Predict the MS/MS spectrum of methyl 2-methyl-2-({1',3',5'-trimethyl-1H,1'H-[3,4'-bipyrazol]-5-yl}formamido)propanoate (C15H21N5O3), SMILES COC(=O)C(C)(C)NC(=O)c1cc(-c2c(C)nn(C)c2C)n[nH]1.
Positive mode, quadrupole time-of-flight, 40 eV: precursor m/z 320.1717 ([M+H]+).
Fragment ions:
| m/z | rel. int. | ion |
|---|---|---|
| 77.039 | 48 |  |
| 79.054 | 52 |  |
| 91.054 | 27 |  |
| 103.055 | 27 |  |
| 106.065 | 90 |  |
| 118.065 | 30 |  |
| 120.081 | 35 |  |
| 123.092 | 21 |  |
| 130.066 | 31 |  |
| 131.063 | 76 |  |
| 132.068 | 182 |  |
| 146.084 | 53 |  |
| 147.092 | 464 |  |
| 175.087 | 112 |  |
| 203.093 | 999 | C10H11N4O+ |
CCS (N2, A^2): 187.5
